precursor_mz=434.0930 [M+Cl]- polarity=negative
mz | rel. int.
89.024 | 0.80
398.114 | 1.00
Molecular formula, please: C18H20F3N3O2S. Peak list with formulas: 398.114 C18H19F3N3O2S-. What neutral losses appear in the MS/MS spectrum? ClH (hydrogen chloride) to 398.114. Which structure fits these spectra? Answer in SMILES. Cc1ccc2c(c1)C1CN(C)CCC1N2S(=O)(=O)c1c[nH]c(C(F)(F)F)c1. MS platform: Orbitrap ID-X. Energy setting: 15% (normalized).
